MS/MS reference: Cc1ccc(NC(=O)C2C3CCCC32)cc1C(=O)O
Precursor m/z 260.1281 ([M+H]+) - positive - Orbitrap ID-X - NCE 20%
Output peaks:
83.0853(0.064) 109.0647(0.094) 134.0599(0.077) 152.0705(0.023) 178.0498(0.145) 216.1384(0.033) 242.1174(1.000) 260.1279(0.535)
